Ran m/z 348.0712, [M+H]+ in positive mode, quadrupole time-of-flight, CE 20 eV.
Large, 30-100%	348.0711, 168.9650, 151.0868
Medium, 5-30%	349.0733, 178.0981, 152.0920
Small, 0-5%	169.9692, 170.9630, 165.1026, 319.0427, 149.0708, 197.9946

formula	C16H18BrN3O
groups	methoxy, tertiary amine, benzene ring, pyrimidine, aryl bromide
smiles	COCc1ncc2c(n1)CCN(Cc1ccccc1Br)C2
